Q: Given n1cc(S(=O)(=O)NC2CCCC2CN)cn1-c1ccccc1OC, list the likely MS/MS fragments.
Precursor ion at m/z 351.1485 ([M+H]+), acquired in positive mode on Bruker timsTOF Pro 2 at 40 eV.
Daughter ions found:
79.0555(9) (C6H7+),81.0710(31) (C6H9+),91.0555(11) (C7H7+),96.0820(4) (C6H10N+),98.0975(17) (C6H12N+),107.0500(4) (C7H7O+),109.0077(7),115.0551(26),120.0454(10),121.0531(19)
130.0424(5) (C4H8N3S+),134.0609(76),145.0651(4),145.0767(7) (C9H9N2+),160.0642(26) (C9H8N2O+),173.0719(64) (C10H9N2O+),175.0876(100) (C10H11N2O+),189.0662(4),237.0337(53) (C10H9N2O3S+),254.0605(50) (C10H12N3O3S+)
CCS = 189.4
